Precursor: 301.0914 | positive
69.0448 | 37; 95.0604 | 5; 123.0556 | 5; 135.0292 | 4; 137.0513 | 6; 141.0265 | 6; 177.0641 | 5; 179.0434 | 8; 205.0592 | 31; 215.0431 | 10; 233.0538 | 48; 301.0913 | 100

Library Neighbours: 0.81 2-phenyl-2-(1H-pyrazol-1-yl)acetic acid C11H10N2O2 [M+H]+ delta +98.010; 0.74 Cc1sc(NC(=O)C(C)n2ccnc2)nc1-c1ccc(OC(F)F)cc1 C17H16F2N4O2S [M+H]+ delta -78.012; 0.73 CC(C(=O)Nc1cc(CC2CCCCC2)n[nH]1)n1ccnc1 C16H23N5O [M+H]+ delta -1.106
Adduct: [M+H]+
Neutral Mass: 300.0834
Candidate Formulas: C9H12F4N4O3 (-1.4 ppm), C12H11F3N4O2 (+2.4 ppm), C12H19F3OS2 (+3.9 ppm), C18H9FN4 (+10.0 ppm); 48 CHNOPSFCl formulas within 10 ppm
Formula: C12H11F3N4O2
Precursor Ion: C12H12F3N4O2+
Fragments: 233.0538 C9H8F3N2O2+; 215.0431 C9H6F3N2O+; 205.0592 C8H8F3N2O+; 179.0434 C6H6F3N2O+; 177.0641 C7H8F3N2+; 123.0556 C6H7N2O+; 95.0604 C5H7N2+; 69.0448 C3H5N2+
Smiles: CC(C(=O)Nc1cc(C(F)(F)F)c[nH]c1=O)n1ccnc1
Instrument: Bruker timsTOF Pro 2
Collision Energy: 20/40/60 eV combined
Ccs: 170.5
